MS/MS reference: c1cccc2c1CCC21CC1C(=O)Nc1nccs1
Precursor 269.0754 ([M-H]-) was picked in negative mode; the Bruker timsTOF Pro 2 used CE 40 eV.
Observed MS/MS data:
**Abundant** 211.089; 97.995; 99.003; 141.070; 115.055; 143.086
**Low abundance** 235.086; 65.015
Collision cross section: 165.7
